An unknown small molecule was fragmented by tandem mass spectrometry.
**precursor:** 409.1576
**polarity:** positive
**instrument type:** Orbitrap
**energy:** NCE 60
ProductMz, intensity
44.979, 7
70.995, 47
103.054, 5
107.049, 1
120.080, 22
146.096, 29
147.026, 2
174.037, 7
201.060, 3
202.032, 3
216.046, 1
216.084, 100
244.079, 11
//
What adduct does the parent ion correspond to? [M+H]+
Neutral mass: 408.1508
Write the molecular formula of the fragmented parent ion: C23H25N2O3S+
Label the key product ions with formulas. 244.079 C14H14NOS+; 216.084 C13H14NS+; 202.032 C11H8NOS+; 174.037 C10H8NS+; 146.096 C10H12N+; 120.080 C8H10N+; 103.054 C8H7+
Give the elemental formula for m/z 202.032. C11H8NOS+
Interpret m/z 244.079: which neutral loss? C9H11NO2
Can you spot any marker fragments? 120.080 = phenylalanine immonium
Provide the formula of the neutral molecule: C23H24N2O3S
RDBE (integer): 13
Substructures: carboxylic acid, amide, benzene ring, thiazole
Inferred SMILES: CC(C)c1ccc(-c2nc(CC(=O)NC(Cc3ccccc3)C(=O)O)cs2)cc1
